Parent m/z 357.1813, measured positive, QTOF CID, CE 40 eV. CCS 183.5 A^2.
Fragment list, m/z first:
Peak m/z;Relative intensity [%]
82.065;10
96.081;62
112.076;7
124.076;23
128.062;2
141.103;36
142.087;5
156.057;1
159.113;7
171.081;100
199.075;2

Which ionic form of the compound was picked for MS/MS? [M+H]+. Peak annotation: 171.081 C12H11O+; 141.103 C7H13N2O+; 124.076 C7H10NO+; 96.081 C6H10N+; 82.065 C5H8N+. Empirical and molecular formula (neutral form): C20H24N2O4. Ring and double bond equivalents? 10. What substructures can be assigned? amide, alcohol, methoxy, benzene ring, piperidine. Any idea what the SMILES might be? COc1ccc2cccc(CC(=O)N3CCCC(O)(CC(N)=O)C3)c2c1.
